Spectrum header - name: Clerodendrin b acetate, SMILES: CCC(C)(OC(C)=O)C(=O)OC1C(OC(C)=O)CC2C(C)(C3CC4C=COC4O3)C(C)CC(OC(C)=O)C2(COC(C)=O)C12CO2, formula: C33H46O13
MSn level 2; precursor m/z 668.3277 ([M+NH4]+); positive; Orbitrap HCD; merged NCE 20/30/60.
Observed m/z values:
#	peak_mz	rel. int.	ion
1	73.0646	100	C4H9O+
2	143.0704	48	C7H11O3+
3	171.1170	15	C13H15+
4	173.1327	15	C13H17+
5	183.1171	16
6	201.1275	42	C14H17O+
7	293.1541	13
8	311.1647	33	C20H23O3+
